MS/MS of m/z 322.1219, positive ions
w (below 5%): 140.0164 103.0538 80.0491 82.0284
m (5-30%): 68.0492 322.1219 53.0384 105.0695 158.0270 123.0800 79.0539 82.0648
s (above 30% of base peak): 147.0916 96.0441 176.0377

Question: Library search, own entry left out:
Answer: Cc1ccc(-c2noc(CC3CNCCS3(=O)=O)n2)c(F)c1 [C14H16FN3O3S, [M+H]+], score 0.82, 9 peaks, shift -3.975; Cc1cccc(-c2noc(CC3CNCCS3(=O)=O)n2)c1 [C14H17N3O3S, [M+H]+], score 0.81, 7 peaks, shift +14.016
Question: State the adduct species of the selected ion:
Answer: [M+H]+
Question: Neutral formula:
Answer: C15H19N3O3S
Question: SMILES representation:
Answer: Cc1cc(C)cc(-c2noc(CC3CNCCS3(=O)=O)n2)c1
Question: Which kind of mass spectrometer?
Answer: Orbitrap ID-X
Question: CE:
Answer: stepped or merged NCE 15/20/30/60
